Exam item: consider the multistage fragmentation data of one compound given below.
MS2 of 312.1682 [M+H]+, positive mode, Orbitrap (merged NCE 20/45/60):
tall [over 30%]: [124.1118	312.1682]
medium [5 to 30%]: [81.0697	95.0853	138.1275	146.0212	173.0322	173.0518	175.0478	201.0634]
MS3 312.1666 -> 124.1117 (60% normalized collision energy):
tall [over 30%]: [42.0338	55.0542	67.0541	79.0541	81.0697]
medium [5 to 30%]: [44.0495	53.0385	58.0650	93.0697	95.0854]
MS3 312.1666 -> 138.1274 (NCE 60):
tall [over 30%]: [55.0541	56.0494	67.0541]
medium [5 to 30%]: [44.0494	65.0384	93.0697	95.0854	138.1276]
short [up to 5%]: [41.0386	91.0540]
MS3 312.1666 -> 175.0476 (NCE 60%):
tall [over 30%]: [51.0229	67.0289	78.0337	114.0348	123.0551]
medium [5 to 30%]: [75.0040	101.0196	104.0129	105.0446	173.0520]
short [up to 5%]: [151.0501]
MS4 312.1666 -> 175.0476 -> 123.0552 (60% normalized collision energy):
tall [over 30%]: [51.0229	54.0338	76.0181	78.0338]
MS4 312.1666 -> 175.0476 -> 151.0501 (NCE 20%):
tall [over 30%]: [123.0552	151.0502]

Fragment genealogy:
C16H21F3N3+ -(C8H7F3N2)-> C8H14N+
C16H21F3N3+ -(C7H5F3N2)-> C9H16N+
C16H21F3N3+ -(C9H15N)-> C7H6F3N2+
- Formula: C16H20F3N3
- Output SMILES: C12CCCC1CN(C1CN(c3ccnc(C(F)(F)F)c3)C1)C2
